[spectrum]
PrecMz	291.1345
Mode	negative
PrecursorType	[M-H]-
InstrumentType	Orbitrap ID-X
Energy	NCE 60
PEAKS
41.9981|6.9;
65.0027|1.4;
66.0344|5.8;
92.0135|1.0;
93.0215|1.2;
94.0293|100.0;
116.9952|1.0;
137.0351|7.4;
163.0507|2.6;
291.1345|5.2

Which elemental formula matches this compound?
C15H20N2O4
What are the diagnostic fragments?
41.9981 = cyanate
Rings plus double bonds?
7
Structural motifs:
amide; pyridine
Inferred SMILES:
O=C(NC1CCOC2(CCOCC2)C1)c1cncc(O)c1
